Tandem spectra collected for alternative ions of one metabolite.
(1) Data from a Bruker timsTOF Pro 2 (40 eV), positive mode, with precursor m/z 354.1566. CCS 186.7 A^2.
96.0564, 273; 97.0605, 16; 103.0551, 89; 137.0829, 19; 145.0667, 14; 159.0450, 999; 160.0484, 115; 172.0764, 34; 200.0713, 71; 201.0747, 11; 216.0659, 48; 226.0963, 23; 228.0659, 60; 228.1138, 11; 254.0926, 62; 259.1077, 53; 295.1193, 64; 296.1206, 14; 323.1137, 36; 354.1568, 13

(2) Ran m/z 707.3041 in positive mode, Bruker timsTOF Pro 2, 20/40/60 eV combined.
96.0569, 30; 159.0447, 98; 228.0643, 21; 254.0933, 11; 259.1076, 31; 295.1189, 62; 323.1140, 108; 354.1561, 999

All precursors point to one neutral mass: 353.1493 from 354.1566 as [M+H]+; 353.1484 from 707.3041 as [2M+H]+.
{"formula": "C18H19N5O3", "fragments": "from the [2M+H]+ precursor, 354.1561 C18H20N5O3+; 323.1140 C17H15N4O3+; 295.1189 C16H15N4O2+; 259.1076 C14H15N2O3+; 159.0447 C10H7O2+", "smiles": "CNC(=O)C1Cn2c(C)nnc2CN1C(=O)c1cc2cccc(C)c2o1"}
